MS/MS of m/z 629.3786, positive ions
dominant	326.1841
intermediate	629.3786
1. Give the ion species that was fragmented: [2M+Na]+
2. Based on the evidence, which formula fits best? C17H25N3O2
3. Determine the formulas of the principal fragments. 326.1841 C17H25N3NaO2+
4. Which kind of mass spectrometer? Bruker timsTOF Pro 2
5. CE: 20 eV
6. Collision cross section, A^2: 255.3
